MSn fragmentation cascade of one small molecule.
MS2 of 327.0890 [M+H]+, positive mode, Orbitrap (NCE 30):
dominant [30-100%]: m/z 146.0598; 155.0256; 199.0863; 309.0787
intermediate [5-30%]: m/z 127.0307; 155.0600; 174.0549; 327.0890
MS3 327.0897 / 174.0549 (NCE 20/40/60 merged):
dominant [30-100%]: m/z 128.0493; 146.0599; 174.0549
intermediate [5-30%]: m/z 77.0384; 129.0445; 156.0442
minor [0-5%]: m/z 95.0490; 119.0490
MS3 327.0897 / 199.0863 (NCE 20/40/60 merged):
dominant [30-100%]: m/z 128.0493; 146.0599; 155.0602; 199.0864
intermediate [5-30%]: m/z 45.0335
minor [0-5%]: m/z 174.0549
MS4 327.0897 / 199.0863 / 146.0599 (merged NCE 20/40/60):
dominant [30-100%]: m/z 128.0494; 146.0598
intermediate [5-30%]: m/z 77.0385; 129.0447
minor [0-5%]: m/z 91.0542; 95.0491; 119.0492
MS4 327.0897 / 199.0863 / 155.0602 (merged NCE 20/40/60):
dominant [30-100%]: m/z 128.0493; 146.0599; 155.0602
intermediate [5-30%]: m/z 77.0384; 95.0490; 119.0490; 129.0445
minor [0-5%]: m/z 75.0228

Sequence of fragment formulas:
C18H16ClN2O2+, minus C6H5ClO gives C12H11N2O+, minus C3H3N gives C9H8NO+
C18H16ClN2O2+, minus C6H5ClO gives C12H11N2O+, minus C2H4O gives C10H7N2+
{"formula": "C18H15ClN2O2", "smiles": "O=C(NCCOc1ccc(Cl)cc1)c1ccc2ccccc2n1"}
